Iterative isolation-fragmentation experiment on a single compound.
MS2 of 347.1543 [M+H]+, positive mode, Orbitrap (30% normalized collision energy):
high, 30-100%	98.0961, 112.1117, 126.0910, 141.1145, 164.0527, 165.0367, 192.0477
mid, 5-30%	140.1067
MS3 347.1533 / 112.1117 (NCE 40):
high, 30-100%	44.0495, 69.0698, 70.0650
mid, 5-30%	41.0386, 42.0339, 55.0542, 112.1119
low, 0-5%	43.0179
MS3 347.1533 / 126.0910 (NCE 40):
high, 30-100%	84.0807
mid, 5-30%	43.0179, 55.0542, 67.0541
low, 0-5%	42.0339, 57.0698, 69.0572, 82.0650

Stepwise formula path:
C17H23N4O2S+, minus C10H9N3O2S gives C7H14N+
C17H23N4O2S+, minus C10H11N3OS gives C7H12NO+
Top-ranked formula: C17H22N4O2S. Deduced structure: CC1CCN(C(=O)Cn2nnc3sc4c(c3c2=O)CCCC4)CC1. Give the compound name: 3-[2-(4-methyl-1-piperidinyl)-2-oxoethyl]-5,6,7,8-tetrahydro[1]benzothieno[2,3-d][1,2,3]triazin-4(3H)-one.
